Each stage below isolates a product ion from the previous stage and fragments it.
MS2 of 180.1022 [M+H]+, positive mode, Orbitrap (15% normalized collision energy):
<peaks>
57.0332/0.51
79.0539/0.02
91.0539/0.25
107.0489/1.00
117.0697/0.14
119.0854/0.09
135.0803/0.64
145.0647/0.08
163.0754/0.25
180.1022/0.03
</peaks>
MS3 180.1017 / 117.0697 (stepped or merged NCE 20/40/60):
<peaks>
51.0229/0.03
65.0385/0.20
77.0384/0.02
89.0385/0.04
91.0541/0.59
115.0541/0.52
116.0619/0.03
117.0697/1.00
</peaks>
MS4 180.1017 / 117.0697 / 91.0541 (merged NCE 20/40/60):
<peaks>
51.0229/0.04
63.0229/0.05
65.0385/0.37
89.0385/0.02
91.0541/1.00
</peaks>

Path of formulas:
C10H14NO2+, minus CH5NO2 gives C9H9+, minus C2H2 gives C7H7+
Q: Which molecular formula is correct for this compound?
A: C10H13NO2
Q: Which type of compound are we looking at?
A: Organic acids and derivatives / Carboxylic acids and derivatives
Q: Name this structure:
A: 2-amino-2-phenylbutanoic acid
Q: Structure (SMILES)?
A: CCC(N)(C(=O)O)c1ccccc1
